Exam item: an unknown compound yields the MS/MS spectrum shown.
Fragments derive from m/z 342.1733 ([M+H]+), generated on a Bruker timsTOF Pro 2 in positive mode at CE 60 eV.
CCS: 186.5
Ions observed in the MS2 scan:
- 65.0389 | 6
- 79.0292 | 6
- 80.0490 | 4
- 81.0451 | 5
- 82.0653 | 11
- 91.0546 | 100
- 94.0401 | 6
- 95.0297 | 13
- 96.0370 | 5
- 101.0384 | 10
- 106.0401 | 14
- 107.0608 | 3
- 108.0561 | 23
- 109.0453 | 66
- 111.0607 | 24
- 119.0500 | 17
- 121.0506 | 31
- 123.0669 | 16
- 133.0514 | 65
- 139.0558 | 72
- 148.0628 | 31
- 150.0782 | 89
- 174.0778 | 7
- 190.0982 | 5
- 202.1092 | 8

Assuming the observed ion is [M+H]+, M is 342.1733 - 1.0073 = 341.1660 Da.
Formula: C18H20FN5O, +2.4 ppm, RDBE 11 (one of 37 candidates at 10 ppm).
Key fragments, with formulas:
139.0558 C8H8FO+, loss of C10H13N5
133.0514 C6H5N4+, loss of C12H16FNO
121.0506 C5H5N4+, loss of C13H16FNO
109.0453 C7H6F+, loss of C11H15N5O; fluorobenzyl
91.0546 C7H7+, loss of C11H14FN5O; benzyl/tropylium
Rough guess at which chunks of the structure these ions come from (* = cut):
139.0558 *Oc1ccc(C(*)C)cc1F
133.0514 *c1ncnc2c1ncn2C
121.0506 *c1ncnc2c1ncn2*
Structure: CC(Nc1ncnc2c1ncn2C)c1ccc(OCC2CC2)c(F)c1 (C18H20FN5O).
Mirror-image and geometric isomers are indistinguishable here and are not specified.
